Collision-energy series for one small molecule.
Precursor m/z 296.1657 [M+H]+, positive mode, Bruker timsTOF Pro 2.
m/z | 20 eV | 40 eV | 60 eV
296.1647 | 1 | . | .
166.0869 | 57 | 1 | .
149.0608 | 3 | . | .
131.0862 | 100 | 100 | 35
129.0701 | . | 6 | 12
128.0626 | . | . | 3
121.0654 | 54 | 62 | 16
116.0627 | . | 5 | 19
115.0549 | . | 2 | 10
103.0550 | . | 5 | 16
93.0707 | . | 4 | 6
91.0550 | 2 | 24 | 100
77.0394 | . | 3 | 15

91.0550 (C7H7+) becomes the base peak at high energy, while 131.0862 (C10H11+) holds that role at low energy.
{"fragments": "166.0869 C9H12NO2+, 131.0862 C10H11+, 129.0701 C10H9+, 121.0654 C8H9O+, 116.0627 C9H8+, 103.0550 C8H7+, 91.0550 C7H7+, 77.0394 C6H5+", "formula": "C19H21NO2", "name": "2-(3-hydroxyphenyl)-N-(1,2,3,4-tetrahydronaphthalen-1-yl)propanamide", "smiles": "CC(C(=O)NC1CCCc2ccccc21)c1cccc(O)c1"}
